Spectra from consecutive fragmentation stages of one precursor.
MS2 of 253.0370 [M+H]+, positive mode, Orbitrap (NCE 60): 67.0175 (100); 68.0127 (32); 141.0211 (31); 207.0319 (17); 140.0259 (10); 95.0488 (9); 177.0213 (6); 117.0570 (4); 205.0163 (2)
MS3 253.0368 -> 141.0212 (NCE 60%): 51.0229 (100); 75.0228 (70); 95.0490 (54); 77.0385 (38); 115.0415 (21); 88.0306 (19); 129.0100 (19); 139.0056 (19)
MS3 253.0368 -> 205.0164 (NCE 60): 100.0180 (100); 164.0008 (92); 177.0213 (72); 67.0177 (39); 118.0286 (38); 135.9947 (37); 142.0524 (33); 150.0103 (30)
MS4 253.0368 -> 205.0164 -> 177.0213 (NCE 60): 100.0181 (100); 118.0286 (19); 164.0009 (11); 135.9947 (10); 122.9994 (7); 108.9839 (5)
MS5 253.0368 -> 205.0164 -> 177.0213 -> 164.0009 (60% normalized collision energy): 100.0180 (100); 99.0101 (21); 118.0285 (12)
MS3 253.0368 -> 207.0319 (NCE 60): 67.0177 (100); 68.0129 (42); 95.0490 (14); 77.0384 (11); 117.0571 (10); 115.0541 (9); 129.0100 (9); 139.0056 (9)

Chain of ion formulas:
C11H10ClN2O3+ -(CH4O2)-> C10H6ClN2O+ -(CO)-> C9H6ClN2+
C11H10ClN2O3+ -(CH2O2)-> C10H8ClN2O+
- Which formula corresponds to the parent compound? C11H9ClN2O3
- Structure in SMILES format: c1(N2N=C(CC(=O)O)CC2=O)cccc(Cl)c1
